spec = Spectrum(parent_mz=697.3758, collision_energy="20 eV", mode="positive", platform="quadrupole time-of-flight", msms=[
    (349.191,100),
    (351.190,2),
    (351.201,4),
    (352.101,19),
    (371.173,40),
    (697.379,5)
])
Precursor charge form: [2M+H]+. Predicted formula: C22H24N2O2. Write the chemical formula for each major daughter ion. 349.191 C22H25N2O2+. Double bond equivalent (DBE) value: 12.
